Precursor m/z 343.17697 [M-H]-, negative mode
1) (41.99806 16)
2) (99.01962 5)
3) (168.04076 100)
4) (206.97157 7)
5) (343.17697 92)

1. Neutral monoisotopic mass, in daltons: 344.1848
2. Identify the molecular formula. C18H24N4O3
3. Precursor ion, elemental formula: C18H23N4O3-
4. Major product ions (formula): 168.04076 C6H6N3O3-, 99.01962 C3H3N2O2-, 41.99806 CNO-
5. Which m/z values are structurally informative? 41.99806 = cyanate
6. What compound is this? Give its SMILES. c1cccc(CC2CCN(C(=O)NCCN3C(=O)CNC3=O)CC2)c1
7. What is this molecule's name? 4-benzyl-N-[2-(2,5-dioxoimidazolidin-1-yl)ethyl]piperidine-1-carboxamide
8. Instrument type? Orbitrap ID-X
9. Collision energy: NCE 20%
